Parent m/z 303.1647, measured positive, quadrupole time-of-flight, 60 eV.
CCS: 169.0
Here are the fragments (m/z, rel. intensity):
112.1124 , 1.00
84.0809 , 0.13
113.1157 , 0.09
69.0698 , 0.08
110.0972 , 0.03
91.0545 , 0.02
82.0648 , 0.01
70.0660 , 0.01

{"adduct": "[M+H]+", "formula": "C16H22N4S", "smiles": "c1nnc(SCCN2CCCCC2)n1-c1ccccc1C"}
